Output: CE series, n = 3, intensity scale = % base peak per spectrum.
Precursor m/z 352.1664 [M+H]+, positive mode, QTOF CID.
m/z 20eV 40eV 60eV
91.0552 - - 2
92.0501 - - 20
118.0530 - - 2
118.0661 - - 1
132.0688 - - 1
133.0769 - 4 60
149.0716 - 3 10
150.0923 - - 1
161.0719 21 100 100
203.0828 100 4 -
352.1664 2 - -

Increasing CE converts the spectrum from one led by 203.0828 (C11H11N2O2+) to one led by 161.0719 (C9H9N2O+).
{"fragments": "203.0828 C11H11N2O2+, 161.0719 C9H9N2O+, 149.0716 C8H9N2O+, 133.0769 C8H9N2+, 92.0501 C6H6N+", "formula": "C20H21N3O3", "smiles": "N1(C(=O)CCn2c(=O)n(C)c3ccccc32)c2ccccc2OCC1C", "name": "1-methyl-3-[3-(3-methyl-3,4-dihydro-2H-1,4-benzoxazin-4-yl)-3-oxopropyl]-2,3-dihydro-1H-1,3-benzodiazol-2-one"}
